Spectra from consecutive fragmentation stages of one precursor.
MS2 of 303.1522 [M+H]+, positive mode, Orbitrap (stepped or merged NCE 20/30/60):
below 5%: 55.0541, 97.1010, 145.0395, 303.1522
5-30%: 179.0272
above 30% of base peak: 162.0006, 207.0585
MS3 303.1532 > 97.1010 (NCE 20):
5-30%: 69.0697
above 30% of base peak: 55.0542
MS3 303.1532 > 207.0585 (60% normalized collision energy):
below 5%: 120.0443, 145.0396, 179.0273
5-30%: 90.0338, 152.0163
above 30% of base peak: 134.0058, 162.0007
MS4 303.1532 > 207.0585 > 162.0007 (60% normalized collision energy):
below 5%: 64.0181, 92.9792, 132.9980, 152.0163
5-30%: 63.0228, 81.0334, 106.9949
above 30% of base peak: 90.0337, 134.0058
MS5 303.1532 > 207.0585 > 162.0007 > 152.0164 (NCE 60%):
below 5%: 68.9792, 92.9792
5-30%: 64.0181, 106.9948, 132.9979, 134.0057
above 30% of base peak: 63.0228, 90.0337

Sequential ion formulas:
C17H23N2OS+ -(C10H10N2OS)-> C7H13+
C17H23N2OS+ -(C7H12)-> C10H11N2OS+ -(C2H7N)-> C8H4NOS+
What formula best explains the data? C17H22N2OS
Give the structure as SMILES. c12ccccc1nc(SCC)n(C1CCC(C)CC1)c2=O
